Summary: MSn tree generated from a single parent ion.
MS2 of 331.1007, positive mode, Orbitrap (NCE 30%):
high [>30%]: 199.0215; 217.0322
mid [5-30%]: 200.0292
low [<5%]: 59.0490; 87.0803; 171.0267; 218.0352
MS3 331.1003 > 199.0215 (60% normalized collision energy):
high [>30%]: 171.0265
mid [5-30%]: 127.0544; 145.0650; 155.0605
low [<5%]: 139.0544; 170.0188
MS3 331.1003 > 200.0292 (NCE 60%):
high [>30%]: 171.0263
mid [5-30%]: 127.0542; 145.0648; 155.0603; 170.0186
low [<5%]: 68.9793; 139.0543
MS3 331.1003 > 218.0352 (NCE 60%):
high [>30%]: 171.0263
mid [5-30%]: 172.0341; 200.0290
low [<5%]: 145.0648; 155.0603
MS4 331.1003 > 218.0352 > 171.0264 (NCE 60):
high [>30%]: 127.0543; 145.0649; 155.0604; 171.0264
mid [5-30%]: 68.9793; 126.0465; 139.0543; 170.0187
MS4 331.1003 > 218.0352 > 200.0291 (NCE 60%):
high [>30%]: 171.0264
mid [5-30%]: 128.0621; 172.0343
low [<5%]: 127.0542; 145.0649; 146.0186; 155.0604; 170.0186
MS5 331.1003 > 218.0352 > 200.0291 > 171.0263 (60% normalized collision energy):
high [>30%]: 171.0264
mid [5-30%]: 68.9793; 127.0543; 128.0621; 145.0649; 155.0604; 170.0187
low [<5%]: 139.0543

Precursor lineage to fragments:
C18H19O4S+ -(C6H12O3)-> C12H7OS+
C18H19O4S+ -(C6H11O3)-> C12H8OS+
Adduct: [M+H]+
Formula: C18H18O4S
Smiles: CCOC(=O)C(C)(C)Oc1cccc2c3ccccc3[s+]([O-])c12
